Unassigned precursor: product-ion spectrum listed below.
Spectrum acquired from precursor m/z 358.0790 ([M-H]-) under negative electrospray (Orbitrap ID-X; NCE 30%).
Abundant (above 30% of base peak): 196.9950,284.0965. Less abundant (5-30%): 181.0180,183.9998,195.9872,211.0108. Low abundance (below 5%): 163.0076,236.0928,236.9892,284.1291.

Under [M-H]-, neutral M equals 358.0790 + 1.0073 = 359.0863 Da.
For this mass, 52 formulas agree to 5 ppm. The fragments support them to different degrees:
C13H15F2N5O3S -0.3 ppm, 97%
C16H14FN5O2S +2.9 ppm, 98%
C16H17N5OS2 -3.3 ppm, 99%
C10H16F3N5O4S -3.4 ppm, 97%
Consensus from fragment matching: C16H17N5OS2 (-3.3 ppm error, RDBE 11).
MS2 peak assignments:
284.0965 C14H14N5S-, loss of C2H2OS
211.0108 C7H7N4S2-, loss of C9H9NO
196.9950 C6H5N4S2-, loss of C10H11NO
183.9998 C6H6N3S2-, loss of C10H10N2O
Assigned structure c1ccc(C)c(NC(=O)CSc2nc(N)nc(SC)c2C#N)c1C; molecular formula C16H17N5OS2.
